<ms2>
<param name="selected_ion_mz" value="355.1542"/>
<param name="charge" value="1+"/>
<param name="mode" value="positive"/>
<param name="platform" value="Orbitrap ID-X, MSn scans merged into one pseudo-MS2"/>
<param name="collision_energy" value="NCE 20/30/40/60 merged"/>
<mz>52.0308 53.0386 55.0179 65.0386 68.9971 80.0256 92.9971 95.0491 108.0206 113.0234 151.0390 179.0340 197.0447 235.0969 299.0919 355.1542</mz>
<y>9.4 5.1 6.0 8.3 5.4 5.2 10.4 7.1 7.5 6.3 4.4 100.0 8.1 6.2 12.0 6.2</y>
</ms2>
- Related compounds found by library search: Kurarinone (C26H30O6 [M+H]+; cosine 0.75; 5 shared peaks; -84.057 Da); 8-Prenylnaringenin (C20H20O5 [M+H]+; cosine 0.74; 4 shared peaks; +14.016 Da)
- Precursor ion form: [M+H]+
- Best-fit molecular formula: C21H22O5
- Major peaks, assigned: 299.0919 C17H15O5+, 179.0340 C9H7O4+, 52.0308 C4H4+
- Loss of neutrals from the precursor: C4H8 (butene) to 299.0919
- Classification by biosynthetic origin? Shikimates and Phenylpropanoids / Flavonoids / Flavanones
- Anyone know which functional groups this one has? ketone, phenol, methoxy, benzene ring, prenyl
- Structure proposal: COc1cc(O)c(CC=C(C)C)c2c1C(=O)CC(c1ccc(O)cc1)O2
- Title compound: Isoxanthohumol(Sophora)
